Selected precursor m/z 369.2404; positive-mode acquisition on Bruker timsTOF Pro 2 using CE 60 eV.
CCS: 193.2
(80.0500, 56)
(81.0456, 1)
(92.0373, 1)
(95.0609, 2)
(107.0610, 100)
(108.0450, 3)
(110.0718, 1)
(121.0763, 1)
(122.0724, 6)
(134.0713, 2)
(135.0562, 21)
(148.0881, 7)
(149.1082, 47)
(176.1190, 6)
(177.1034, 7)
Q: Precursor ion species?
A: [M+H]+
Q: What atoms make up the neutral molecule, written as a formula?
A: C20H28N6O
Q: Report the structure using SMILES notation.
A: CCCn1ncc(C(=O)NC2CCCN(c3ccc(C)nn3)C2)c1C1CC1
